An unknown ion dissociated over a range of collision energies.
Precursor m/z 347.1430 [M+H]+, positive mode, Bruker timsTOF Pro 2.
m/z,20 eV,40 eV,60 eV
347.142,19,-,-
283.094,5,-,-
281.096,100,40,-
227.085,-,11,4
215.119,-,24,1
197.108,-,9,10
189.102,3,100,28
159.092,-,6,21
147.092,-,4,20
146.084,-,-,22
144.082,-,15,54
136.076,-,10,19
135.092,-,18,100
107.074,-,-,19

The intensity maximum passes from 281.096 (C13H17N2O3S+) at low energy to 135.092 (C8H11N2+) at high energy.
1. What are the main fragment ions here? 281.096 C13H17N2O3S+, 227.085 C10H15N2O2S+, 215.119 C13H15N2O+, 197.108 C13H13N2+, 189.102 C11H13N2O+, 159.092 C10H11N2+, 147.092 C9H11N2+, 146.084 C9H10N2+
2. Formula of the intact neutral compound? C18H22N2O3S
3. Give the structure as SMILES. Cc1ccc(NC(=O)C2CC3C=CC2C3)cc1N1CCCS1(=O)=O
